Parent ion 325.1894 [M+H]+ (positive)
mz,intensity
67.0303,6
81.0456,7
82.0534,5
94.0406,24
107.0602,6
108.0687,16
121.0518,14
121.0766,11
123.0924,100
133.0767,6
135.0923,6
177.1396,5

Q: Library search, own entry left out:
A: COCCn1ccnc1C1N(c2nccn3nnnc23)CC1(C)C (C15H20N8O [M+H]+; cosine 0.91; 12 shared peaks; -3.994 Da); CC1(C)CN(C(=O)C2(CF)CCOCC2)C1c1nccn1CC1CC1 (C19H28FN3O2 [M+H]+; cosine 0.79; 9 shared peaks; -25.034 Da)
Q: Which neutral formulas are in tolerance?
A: C13H21FN8O (-0.3 ppm), C16H20N8 (+3.2 ppm), C17H28ClF3 (-3.2 ppm), C12H26ClFN6O (-6.0 ppm), C15H27F3N2S (-8.0 ppm); 25 CHNOPSFCl formulas within 10 ppm
Q: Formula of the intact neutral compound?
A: C16H20N8
Q: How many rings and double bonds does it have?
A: 11
Q: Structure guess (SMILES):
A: CC1(C)CN(c2nccn3nnnc23)C1c1nccn1CC1CC1
Q: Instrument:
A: Bruker timsTOF Pro 2
Q: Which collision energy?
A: 60 eV
